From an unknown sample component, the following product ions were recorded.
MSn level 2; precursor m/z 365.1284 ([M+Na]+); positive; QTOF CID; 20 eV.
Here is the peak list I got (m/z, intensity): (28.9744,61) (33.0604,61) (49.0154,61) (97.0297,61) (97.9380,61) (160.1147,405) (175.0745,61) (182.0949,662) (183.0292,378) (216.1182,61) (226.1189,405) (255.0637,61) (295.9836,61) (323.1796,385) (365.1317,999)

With [M+Na]+ as the ion type, we get M = 365.1284 - 22.9892 = 342.1392.
For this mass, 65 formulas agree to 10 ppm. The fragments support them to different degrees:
C16H20F2N2O4 +0.2 ppm, 77%
C19H22N2O2S -3.0 ppm, 77%
C10H24FN6O2PS -3.3 ppm, 80%
C19H19FN2O3 +3.5 ppm, 77%
Tie-break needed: C19H22N2O2S = C10H24FN6O2PS on fragment coverage. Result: C19H22N2O2S (-3.0 ppm, RDBE 10).
With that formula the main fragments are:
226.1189 C13H17NNaO+, loss of C6H5NOS
182.0949 C11H13NNa+, loss of C8H9NO2S
Which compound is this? N-cyclopropyl-N-[(4-methylphenyl)methyl]-2-[(5-methylpyridin-2-yl)sulfinyl]acetamide, C19H22N2O2S, SMILES Cc1ccc(CN(C(=O)CS(=O)c2ccc(C)cn2)C2CC2)cc1.
